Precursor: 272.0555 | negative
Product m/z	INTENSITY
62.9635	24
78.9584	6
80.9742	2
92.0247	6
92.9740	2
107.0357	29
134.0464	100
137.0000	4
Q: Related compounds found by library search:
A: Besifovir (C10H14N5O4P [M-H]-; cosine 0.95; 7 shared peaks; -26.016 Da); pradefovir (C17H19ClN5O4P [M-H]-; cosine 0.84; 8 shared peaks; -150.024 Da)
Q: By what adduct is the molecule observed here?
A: [M-H]-
Q: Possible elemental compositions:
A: C8H12N5O4P (+0.3 ppm), C9H11F4NO4 (+1.3 ppm), C12H13F2NO2S (-2.7 ppm), C10H7F4N5 (-3.6 ppm); 13 CHNOPSFCl formulas within 5 ppm
Q: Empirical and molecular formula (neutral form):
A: C8H12N5O4P
Q: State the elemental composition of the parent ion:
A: C8H11N5O4P-
Q: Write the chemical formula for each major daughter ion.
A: 78.9584 O3P-; 62.9635 O2P-
Q: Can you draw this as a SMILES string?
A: Nc1ncnc2c1ncn2CCOCP(=O)(O)O
Q: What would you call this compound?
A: Adefovir
Q: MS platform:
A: Orbitrap ID-X
Q: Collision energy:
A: 60% (normalized)
